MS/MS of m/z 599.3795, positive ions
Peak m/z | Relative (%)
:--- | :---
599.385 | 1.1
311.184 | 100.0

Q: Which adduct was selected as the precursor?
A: [2M+Na]+
Q: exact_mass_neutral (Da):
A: 288.1950
Q: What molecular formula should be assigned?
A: C16H24N4O
Q: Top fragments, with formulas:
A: 311.184 C16H24N4NaO+
Q: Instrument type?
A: Bruker timsTOF Pro 2
Q: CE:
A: 20/40/60 eV combined
Q: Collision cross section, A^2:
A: 250.9
